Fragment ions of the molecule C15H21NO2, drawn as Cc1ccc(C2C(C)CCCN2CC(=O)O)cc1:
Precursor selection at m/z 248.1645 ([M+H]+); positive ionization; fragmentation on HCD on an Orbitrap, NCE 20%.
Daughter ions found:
Minor (<5%): 131.0854 [C10H11+],119.0855 [C9H11+],202.1589 [C14H20N+],88.0392 [C3H6NO2+]
Intermediate (5-30%): 173.1325 [C13H17+],81.0698 [C6H9+]
Dominant (>30%): 248.1642 [C15H22NO2+],105.0698 [C8H9+]
